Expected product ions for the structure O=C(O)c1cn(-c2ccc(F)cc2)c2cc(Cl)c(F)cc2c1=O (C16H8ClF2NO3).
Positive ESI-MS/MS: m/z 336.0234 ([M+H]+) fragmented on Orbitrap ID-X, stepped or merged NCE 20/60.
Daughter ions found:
above 30% of base peak: 336.0231 [C16H9ClF2NO3+] 235.0115 227.0536 [C14H7F2N+]
5-30%: 255.0485 [C15H7F2NO+] 290.0174 [C15H7ClF2NO+] 72.0440 197.9744
